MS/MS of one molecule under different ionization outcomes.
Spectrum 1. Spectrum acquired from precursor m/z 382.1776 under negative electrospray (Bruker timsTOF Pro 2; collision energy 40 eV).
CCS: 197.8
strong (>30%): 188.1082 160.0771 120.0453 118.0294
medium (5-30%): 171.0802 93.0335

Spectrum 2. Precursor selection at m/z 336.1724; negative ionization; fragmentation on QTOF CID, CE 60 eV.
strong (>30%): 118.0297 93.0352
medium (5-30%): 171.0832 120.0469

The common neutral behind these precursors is 337.1794 from 382.1776 as [M+HCOO]-, 337.1797 from 336.1724 as [M-H]-.
FORMULA: C20H23N3O2
FRAGMENTS: from the [M-H]- precursor, 171.0832 C12H11O-, 120.0469 C7H6NO-, 118.0297 C7H4NO-, 93.0352 C6H5O-
SMILES: CC(NC(=O)NC1CC2(CCC2)Oc2ccccc21)c1cccnc1
